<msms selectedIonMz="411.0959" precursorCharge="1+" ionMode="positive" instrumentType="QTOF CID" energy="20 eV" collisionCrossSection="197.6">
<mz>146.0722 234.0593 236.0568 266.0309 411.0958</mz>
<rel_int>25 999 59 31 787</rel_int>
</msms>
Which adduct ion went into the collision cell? [M+H]+
Identify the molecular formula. C20H18N4O2S2
Molecular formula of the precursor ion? C20H19N4O2S2+
Determine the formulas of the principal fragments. 266.0309 C12H12NO2S2+, 234.0593 C12H12NO2S+
m/z 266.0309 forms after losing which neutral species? C8H7N3
Enter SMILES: COc1ccc(-c2nc(CSc3ncn(-c4ccccc4)n3)cs2)cc1OC
